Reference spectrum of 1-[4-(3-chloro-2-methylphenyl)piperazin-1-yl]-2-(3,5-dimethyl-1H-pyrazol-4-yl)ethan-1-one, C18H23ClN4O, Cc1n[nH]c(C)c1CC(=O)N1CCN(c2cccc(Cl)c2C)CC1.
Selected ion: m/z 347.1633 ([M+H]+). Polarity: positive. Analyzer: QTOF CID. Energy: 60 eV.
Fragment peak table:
strong (>30%): 109.0765
medium (5-30%): 68.0505 118.0653 132.0815 133.0890 168.0585
weak (<5%): 117.0581 137.0718
CCS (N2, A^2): 197.3
